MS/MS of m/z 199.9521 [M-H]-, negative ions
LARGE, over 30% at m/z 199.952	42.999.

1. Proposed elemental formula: C5H5BBrNO2
2. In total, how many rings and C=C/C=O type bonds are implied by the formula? 4
3. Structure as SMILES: B(O)(O)c1ccc(Br)nc1
4. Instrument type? Orbitrap ID-X
5. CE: 15% (normalized)
